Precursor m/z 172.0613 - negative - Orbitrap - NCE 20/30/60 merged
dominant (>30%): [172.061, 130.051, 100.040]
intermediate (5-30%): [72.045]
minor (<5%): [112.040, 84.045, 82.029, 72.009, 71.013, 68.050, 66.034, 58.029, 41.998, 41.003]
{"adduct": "[M-H]-", "formula": "C7H11NO4", "rdbe": "3", "class": "Organic acids and derivatives > Carboxylic acids and derivatives > Amino acids, peptides, and analogues", "smiles": "CC(=O)N1CC(O)CC1C(=O)O"}
